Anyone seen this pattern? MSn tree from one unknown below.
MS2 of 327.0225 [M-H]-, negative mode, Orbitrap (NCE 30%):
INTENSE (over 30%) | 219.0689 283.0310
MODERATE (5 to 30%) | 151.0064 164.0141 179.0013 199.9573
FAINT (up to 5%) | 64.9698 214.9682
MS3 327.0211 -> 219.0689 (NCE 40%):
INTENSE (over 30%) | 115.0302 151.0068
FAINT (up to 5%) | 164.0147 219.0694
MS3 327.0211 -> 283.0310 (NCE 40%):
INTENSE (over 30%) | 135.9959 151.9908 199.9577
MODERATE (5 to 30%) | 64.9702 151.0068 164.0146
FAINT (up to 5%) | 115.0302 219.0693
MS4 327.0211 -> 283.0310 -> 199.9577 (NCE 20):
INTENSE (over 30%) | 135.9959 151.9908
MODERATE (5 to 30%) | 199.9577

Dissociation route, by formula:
C13H12ClN2O4S- -(CO2)-> C12H12ClN2O2S- -(C5H9N)-> C7H3ClNO2S-
Which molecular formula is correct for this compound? C13H13ClN2O4S
Output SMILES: c1cc(C#N)c(Cl)cc1S(=O)(=O)N1CC(C)C(C(=O)O)C1
